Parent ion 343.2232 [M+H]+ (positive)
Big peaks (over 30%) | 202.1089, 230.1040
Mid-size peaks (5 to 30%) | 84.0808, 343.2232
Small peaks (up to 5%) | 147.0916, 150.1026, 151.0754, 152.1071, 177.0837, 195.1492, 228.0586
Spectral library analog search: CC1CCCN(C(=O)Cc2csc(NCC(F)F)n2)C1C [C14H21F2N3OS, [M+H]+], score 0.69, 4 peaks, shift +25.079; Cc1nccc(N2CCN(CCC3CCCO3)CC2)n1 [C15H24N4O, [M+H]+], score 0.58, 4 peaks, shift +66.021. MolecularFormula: C18H26N6O. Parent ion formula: C18H27N6O+. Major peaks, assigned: 230.1040 C11H12N5O+; 202.1089 C10H12N5+; 152.1071 C9H14NO+; 147.0916 C9H11N2+; 84.0808 C5H10N+. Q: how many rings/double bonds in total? 9. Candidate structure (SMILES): Cn1cnc2c(N3CCCC3C(=O)NCC3CCCCC3)ncnc21. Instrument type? Orbitrap ID-X. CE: 30% (normalized).
